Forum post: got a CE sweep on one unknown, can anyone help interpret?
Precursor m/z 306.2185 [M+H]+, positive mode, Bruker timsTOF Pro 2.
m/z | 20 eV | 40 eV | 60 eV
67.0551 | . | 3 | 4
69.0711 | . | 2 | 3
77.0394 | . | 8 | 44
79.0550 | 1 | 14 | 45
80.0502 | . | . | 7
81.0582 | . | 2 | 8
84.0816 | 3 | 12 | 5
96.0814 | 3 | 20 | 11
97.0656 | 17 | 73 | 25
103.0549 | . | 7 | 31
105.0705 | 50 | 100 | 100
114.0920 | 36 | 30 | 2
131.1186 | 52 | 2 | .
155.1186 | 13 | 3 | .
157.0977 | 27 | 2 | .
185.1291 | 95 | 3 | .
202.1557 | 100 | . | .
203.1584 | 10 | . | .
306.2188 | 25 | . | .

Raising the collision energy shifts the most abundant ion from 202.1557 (C9H20N3O2+) to 105.0705 (C8H9+).
{"fragments": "202.1557 C9H20N3O2+, 185.1291 C9H17N2O2+, 157.0977 C7H13N2O2+, 155.1186 C8H15N2O+, 131.1186 C6H15N2O+, 114.0920 C6H12NO+, 105.0705 C8H9+, 103.0549 C8H7+", "formula": "C17H27N3O2", "smiles": "CCNC(=O)NCC1(NC(C)c2ccccc2)CCOCC1"}
